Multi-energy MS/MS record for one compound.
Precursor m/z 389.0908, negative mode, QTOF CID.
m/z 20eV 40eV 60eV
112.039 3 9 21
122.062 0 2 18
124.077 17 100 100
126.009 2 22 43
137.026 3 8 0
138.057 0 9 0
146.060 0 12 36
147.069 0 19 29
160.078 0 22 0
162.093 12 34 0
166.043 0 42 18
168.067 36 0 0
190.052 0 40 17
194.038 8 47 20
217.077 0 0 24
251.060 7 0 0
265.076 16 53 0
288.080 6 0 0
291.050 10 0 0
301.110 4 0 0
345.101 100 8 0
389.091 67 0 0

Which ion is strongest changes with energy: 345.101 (C18H18ClN2O3-) at the low end, 124.077 (C7H10NO-) at the high end.
ADDUCT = [M-H]-
FRAGMENTS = 345.101 C18H18ClN2O3-, 265.076 C13H14ClN2O2-, 194.038 C10H9ClNO-, 190.052 C10H8NO3-, 168.067 C8H10NO3-, 166.043 C9H9ClN-, 162.093 C10H12NO-, 160.078 C10H10NO-
FORMULA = C19H19ClN2O5
SMILES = Cc1oc(CN(C)C(=O)C2CCN(c3ccc(Cl)cc3)C2=O)cc1C(=O)O
